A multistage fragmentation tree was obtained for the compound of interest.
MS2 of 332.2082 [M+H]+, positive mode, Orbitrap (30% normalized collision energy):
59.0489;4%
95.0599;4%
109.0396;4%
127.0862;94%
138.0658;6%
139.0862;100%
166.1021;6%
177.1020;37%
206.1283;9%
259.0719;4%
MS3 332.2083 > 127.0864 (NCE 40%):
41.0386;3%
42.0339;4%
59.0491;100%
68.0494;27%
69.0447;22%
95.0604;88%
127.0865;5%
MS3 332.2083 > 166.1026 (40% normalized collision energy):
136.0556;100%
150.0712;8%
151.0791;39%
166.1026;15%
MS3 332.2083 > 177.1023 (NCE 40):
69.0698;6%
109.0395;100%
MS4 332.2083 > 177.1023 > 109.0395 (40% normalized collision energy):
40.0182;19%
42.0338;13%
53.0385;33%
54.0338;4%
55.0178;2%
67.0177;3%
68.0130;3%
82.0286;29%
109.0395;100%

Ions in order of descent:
C17H26N5O2+ -(C11H15N3O)-> C6H11N2O+
C17H26N5O2+ -(C7H13N3O)-> C10H13N2O+ -(C5H8)-> C5H5N2O+
Elemental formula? C17H25N5O2. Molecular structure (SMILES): COCCn1cc(CNC(=O)c2cnn(C3CCCC3)c2C)cn1.
